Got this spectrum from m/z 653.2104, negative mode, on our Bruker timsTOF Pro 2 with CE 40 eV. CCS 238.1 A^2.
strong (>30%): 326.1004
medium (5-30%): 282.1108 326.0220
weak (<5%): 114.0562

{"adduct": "[2M-H]-", "neutral_mass": "327.1082", "formula": "C16H16F3NO3", "fragments": "326.1004 C16H15F3NO3-, 282.1108 C15H15F3NO-", "groups": "carboxylic acid, amide, benzene ring, pyrrolidine, trifluoromethyl", "smiles": "O=C(O)C1CCN(C(=O)C2CC2c2ccccc2C(F)(F)F)C1"}
